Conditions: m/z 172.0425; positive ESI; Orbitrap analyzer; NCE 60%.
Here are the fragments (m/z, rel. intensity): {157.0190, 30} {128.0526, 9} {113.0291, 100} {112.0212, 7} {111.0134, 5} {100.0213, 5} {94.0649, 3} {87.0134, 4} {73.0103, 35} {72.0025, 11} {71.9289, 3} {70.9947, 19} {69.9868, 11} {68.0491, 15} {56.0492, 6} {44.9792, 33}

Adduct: [M+H]+
Neutral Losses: CH3 (a methyl radical) to 157.0190, CO2 (carbon dioxide) to 128.0526
Formula: C7H9NO2S
Smiles: s1c(CC)nc(C)c1C(=O)O
